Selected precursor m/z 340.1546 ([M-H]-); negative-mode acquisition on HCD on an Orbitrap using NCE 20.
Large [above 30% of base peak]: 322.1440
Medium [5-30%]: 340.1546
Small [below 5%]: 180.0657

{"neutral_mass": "341.1627", "formula": "C20H23NO4", "fragments": "322.1440 C20H20NO3-", "smiles": "COc1cc(OC)cc(C(=O)NCC2(O)CCc3ccccc3C2)c1"}
